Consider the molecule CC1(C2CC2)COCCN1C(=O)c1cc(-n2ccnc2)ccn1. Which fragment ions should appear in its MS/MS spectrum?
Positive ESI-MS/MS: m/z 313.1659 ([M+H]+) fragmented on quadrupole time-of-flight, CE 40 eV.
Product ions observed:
144.056 49.9 (C8H6N3+)
145.064 46.2
146.071 49.8 (C8H8N3+)
148.063 100.0 (C8H8N2O+)
159.079 52.6
215.093 34.9 (C11H11N4O+)
231.088 94.1 (C11H11N4O2+)
313.166 47.1 (C17H21N4O2+)
CCS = 188.0
